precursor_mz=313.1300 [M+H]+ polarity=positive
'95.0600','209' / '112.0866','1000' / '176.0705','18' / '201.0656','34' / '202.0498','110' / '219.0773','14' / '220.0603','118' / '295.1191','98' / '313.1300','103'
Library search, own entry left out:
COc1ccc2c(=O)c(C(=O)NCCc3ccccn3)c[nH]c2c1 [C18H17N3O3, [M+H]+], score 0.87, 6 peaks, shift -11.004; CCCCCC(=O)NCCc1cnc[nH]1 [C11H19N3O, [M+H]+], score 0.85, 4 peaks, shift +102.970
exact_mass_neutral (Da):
312.1222
Formula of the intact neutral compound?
C16H16N4O3
Interpreted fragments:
295.1191 C16H15N4O2+; 202.0498 C11H8NO3+; 201.0656 C11H9N2O2+; 112.0866 C5H10N3+; 95.0600 C5H7N2+
Which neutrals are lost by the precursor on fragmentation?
H2O (water) to 295.1191
Any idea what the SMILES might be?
COc1ccc2c(=O)c(C(=O)NCCc3cnc[nH]3)c[nH]c2c1
MS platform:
Orbitrap ID-X
CE:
30% (normalized)
